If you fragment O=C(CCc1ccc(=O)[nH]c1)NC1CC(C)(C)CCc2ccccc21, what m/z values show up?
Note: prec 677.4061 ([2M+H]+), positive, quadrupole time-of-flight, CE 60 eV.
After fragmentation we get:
strong (>30%): 339.207
medium (5-30%): 173.133 167.081 131.086 117.070
